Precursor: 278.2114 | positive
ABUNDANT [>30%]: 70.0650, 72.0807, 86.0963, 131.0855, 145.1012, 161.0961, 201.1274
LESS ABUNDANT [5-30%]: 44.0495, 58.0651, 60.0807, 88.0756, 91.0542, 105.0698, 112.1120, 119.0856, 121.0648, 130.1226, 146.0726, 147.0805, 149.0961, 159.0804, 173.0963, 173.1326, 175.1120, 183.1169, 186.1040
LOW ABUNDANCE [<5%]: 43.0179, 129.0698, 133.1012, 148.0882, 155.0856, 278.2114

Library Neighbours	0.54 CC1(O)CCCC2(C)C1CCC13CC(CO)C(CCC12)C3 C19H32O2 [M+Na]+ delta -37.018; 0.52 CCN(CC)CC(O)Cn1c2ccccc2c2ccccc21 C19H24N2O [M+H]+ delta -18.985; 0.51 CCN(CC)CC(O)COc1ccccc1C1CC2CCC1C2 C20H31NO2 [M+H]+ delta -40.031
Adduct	[M+H]+
Neutral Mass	277.2042
Formula	C17H27NO2
Fragments	201.1274 C14H17O+; 161.0961 C11H13O+; 145.1012 C11H13+; 131.0855 C10H11+; 86.0963 C5H12N+; 72.0807 C4H10N+; 70.0650 C4H8N+; 44.0495 C2H6N+
Class	Benzenoids > Indanes
Smiles	Cc1ccc(OCC(O)C(C)NC(C)C)c2c1CCC2
Name	Zenidolol
Instrument	Orbitrap ID-X
Collision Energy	45% (normalized)
